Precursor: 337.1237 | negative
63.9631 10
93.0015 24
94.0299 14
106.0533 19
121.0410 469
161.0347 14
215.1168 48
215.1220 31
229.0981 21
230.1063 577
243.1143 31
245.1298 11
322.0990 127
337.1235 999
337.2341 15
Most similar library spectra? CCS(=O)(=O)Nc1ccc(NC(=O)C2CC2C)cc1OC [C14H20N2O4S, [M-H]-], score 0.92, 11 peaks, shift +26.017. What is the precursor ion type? [M-H]-. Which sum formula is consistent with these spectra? C16H22N2O4S. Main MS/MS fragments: 322.0990 C15H18N2O4S-; 243.1143 C14H15N2O2-; 230.1063 C13H14N2O2-. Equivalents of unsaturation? 7. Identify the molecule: 2-(cyclopent-2-en-1-yl)-N-(4-ethanesulfonamido-3-methoxyphenyl)acetamide. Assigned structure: CCS(=O)(=O)Nc1ccc(NC(=O)CC2C=CCC2)cc1OC. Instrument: Bruker timsTOF Pro 2. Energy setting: 20/40/60 eV combined. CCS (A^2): 184.7.
